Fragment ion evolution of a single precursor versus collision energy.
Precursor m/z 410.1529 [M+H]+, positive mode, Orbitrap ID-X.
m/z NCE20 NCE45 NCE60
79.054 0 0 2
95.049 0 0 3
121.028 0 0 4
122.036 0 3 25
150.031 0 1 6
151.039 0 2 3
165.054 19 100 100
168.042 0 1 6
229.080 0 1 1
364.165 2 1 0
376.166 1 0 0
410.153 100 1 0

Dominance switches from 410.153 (C22H24N3O3S+) to 165.054 (C9H9O3+) across the collision energy range.
Q: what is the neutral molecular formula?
C22H23N3O3S
Inferred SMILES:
c1c(C)cc(-n2nc3c(c2NC(=O)c2cccc(OC)c2OC)CSC3)cc1C
